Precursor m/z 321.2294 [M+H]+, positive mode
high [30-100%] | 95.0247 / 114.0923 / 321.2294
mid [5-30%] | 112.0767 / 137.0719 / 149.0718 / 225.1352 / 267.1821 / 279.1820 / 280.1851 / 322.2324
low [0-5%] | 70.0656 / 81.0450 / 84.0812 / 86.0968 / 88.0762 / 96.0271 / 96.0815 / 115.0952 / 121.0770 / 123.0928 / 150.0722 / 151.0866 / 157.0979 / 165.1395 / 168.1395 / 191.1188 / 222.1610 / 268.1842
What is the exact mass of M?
320.2212
Which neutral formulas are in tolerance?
C10H28N10S (+0.7 ppm), C17H28N4O2 (+2.8 ppm), C12H29ClN8 (+5.5 ppm), C16H32O6 (+7.0 ppm), C12H26F2N8 (-8.5 ppm); 12 CHNOPSFCl formulas within 10 ppm
Elemental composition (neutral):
C17H28N4O2
Ring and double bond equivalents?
6
Which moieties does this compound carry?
amide, tertiary amine, morpholine, pyrazole
Which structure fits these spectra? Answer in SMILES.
CC(C)n1nccc1C(=O)N(CC1CC1)CC1CN(C)CCO1
Instrument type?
Bruker timsTOF Pro 2
Energy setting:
stepped 20/40/60 eV
Collision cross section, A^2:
186.3
